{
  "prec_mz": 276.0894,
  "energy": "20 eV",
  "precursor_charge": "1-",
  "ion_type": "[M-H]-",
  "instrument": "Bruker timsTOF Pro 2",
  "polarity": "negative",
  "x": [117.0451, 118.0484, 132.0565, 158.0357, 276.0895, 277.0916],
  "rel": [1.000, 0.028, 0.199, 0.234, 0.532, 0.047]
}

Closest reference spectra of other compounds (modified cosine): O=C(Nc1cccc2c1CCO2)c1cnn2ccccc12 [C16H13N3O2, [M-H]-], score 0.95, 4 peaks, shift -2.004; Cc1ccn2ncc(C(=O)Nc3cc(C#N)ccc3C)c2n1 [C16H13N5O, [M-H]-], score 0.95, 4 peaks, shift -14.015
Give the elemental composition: C15H11N5O
Structure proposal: O=C(Nc1ccc2c[nH]nc2c1)c1cnn2ccccc12
